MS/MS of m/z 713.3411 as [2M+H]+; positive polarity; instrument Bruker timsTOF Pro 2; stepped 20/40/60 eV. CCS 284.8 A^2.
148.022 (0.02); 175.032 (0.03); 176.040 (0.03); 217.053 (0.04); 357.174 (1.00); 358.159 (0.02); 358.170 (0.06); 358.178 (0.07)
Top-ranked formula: C19H24N4OS. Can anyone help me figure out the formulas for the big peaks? 357.174 C19H25N4OS+. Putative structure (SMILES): C1CCCCC1(CCO)CNc1nn2cc(-c3ccccc3)nc2s1.
